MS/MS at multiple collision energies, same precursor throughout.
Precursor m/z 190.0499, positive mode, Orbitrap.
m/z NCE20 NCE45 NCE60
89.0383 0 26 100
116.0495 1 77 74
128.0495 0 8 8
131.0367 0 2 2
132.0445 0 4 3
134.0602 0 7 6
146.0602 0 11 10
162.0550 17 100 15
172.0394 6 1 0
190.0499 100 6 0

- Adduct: [M+H]+
- Note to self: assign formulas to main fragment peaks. 162.0550 C9H8NO2+; 146.0602 C9H8NO+; 116.0495 C8H6N+
- Neutral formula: C10H7NO3
- Give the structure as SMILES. O=C(O)c1ncc2ccccc2c1O
